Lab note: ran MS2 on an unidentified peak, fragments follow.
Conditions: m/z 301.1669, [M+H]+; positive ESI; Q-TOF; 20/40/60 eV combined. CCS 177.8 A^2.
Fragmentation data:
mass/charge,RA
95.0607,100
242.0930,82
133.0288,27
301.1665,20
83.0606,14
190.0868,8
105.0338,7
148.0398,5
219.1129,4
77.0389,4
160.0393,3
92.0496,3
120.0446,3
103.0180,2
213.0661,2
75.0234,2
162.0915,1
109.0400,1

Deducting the [M+H]+ adduct from the precursor gives 301.1669 - 1.0073 = 300.1596 Da.
24 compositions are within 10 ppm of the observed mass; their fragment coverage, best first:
C9H20N10S +1.0 ppm, 100%
C16H20N4O2 +3.3 ppm, 100%
C11H21ClN8 +6.2 ppm, 100%
C9H17FN10O +8.5 ppm, 100%
Spectrum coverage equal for C16H20N4O2 and C9H20N10S. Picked C16H20N4O2, +3.3 ppm, RDBE 9.
So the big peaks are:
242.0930 C13H12N3O2+, loss of C3H9N
190.0868 C11H12NO2+, loss of C5H9N3
148.0398 C8H6NO2+, loss of C8H15N3
133.0288 C8H5O2+, loss of C8H16N4
105.0338 C7H5O+, loss of C9H16N4O; benzoyl
95.0607 C5H7N2+, loss of C11H14N2O2
83.0606 C4H7N2+, loss of C12H14N2O2
Compound: CCCNC(=O)c1cccc(C(=O)NCc2cnn(C)c2)c1; Formula: C16H20N4O2
